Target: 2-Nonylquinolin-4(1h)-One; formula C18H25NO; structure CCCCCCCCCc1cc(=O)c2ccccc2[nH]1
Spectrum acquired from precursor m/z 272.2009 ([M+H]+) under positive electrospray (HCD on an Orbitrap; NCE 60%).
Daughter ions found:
data = {159.0677: 100, 172.0756: 41, 272.2009: 39, 173.0834: 6, 186.0913: 5, 160.0755: 4}
